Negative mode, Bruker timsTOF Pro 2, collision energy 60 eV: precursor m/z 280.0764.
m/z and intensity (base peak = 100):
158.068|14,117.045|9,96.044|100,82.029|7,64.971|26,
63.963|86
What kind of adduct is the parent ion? [M-H]-
Which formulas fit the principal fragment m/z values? 96.044 C5H6NO-, 82.029 C4H4NO-, 64.971 HO2S-, 63.963 O2S-
Which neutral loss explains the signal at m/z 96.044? C7H8N2O2S
Which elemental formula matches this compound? C12H15N3O3S
Which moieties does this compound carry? sulfonamide; pyridine
Top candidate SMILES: Cc1noc(C)c1S(=O)(=O)NC(C)c1ccccn1
What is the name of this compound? 3,5-dimethyl-N-[1-(pyridin-2-yl)ethyl]-1,2-oxazole-4-sulfonamide
